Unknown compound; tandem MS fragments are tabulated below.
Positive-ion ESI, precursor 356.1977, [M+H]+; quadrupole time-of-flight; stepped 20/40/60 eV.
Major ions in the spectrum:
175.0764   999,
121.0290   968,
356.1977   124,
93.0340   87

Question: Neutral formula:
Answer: C20H25N3O3
Question: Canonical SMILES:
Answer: Cc1nnc(C2CCCN(C(=O)c3ccc(OC4CCC4)cc3)C2C)o1
